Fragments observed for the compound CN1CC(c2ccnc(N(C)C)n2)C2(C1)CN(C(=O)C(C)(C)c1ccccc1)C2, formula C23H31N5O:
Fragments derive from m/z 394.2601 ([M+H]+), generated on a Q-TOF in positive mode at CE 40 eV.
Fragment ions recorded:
174.1028 100
119.0859 79
188.1186 70
91.0548 22
394.2604 13
231.1606 9
176.1183 7
351.2189 7
200.1183 6
205.1451 6
337.2027 5
203.1303 5
219.1608 5
161.1066 5
191.1299 4
108.0813 4
CCS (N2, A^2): 199.8
